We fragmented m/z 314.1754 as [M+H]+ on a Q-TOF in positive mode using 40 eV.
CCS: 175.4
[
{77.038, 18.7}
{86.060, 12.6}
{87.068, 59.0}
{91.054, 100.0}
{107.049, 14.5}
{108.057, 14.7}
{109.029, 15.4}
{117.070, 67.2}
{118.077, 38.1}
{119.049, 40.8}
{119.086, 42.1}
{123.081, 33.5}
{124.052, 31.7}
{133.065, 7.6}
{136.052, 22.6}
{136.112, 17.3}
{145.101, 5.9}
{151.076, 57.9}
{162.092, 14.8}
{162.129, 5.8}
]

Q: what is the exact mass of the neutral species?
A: 313.1678
Q: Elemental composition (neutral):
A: C19H23NO3
Q: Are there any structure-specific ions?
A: 91.054 = benzyl/tropylium; 77.038 = phenyl
Q: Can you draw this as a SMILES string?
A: c1(OC)ccc(OC(C)C(=O)NCCCc2ccccc2)cc1
